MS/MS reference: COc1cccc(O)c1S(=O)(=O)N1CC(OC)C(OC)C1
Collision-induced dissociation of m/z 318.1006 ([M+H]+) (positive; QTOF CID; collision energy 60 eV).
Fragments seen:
{"ions": [[65.039, 16.1, "C5H5+"], [68.051, 100.0, "C4H6N+"], [68.999, 3.2], [70.066, 5.3, "C4H8N+"], [71.050, 19.8, "C4H7O+"], [77.040, 8.6, "C6H5+"], [80.026, 23.8, "C5H4O+"], [82.996, 3.6], [83.037, 39.0, "C4H5NO+"], [84.045, 11.2, "C4H6NO+"], [85.012, 4.4], [93.034, 28.7, "C6H5O+"], [95.049, 16.8, "C6H7O+"], [96.021, 7.8, "C5H4O2+"], [98.060, 29.4, "C5H8NO+"], [100.076, 23.7, "C5H10NO+"], [107.013, 3.3, "C6H3O2+"], [108.021, 68.8, "C6H4O2+"], [110.991, 3.7], [111.044, 20.2, "C6H7O2+"]]}
CCS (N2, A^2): 162.7
